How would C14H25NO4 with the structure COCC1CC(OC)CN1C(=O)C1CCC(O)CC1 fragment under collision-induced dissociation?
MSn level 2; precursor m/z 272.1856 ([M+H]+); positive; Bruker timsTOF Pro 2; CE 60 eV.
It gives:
77.039:26 79.054:79 80.049:17 81.070:100 82.067:34 114.092:12 150.092:4
